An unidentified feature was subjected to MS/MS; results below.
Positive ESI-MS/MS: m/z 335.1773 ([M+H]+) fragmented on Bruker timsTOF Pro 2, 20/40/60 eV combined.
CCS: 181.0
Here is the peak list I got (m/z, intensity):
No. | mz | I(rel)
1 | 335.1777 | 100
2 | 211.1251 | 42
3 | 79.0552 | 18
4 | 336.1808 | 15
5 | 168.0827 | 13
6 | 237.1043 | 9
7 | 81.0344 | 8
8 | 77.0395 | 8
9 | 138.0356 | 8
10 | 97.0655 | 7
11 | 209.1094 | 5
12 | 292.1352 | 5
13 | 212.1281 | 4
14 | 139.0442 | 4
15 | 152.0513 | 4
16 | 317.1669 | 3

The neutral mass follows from [M+H]+ as 335.1773 - 1.0073 = 334.1700 Da.
40 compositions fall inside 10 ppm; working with C18H23FN2O3 (+2.3 ppm; RDBE 8).
Top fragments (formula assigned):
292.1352 C16H19FNO3+, loss of C2H5N
237.1043 C12H14FN2O2+, loss of C6H10O
211.1251 C11H16FN2O+, loss of C7H8O2
209.1094 C11H14FN2O+, loss of C7H10O2
168.0827 C9H11FNO+, loss of C9H13NO2
138.0356 C7H5FNO+, loss of C11H19NO2
97.0655 C6H9O+, loss of C12H15FN2O2
Matched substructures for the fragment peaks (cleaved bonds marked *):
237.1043 *C(=O)N1CCN(c2ccc(F)cc2OC)CC1
211.1251 *N1CCN(c2ccc(F)cc2OC)CC1
209.1094 *N1CCN(c2ccc(F)cc2OC)CC1
138.0356 *N(*)c1ccc(F)cc1OC
Verdict: COc1cc(F)ccc1N1CCN(C(=O)C2CC3CCC2O3)CC1 (formula C18H23FN2O3).
